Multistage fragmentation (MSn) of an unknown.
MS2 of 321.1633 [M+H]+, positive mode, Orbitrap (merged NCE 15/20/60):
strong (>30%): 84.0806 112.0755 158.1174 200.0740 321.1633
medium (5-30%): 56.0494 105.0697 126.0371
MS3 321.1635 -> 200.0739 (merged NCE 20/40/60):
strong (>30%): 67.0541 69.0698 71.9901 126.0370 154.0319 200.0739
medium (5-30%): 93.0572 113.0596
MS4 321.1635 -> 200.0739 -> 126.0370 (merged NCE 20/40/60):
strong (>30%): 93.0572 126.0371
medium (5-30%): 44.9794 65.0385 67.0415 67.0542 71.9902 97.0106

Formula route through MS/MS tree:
C17H25N2O2S+ -(C8H11N)-> C9H14NO2S+ -(C3H6O2)-> C6H8NS+
FORMULA: C17H24N2O2S
SMILES: CCOC(=O)C1CCN(C(=S)NCCc2ccccc2)CC1
